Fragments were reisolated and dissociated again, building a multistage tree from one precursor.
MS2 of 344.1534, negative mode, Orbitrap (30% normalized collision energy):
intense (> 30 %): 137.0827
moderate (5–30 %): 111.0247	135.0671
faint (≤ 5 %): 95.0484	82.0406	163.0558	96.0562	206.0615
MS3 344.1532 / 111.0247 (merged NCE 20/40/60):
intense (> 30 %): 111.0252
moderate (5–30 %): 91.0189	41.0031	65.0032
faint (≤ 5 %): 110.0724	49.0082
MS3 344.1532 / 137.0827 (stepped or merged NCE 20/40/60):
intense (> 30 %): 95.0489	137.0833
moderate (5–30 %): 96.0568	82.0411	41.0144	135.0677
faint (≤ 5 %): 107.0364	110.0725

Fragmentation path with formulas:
C17H19FN5O2-, minus C11H15N5O gives C6H4FO-
C17H19FN5O2-, minus C11H10FNO2 gives C6H9N4-
- Identify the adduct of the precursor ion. [M-H]-
- State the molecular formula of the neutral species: C17H20FN5O2
- Structure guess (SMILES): Cc1nc2n(n1)CCN(C(=O)NC1CCCOc3cc(F)ccc31)C2
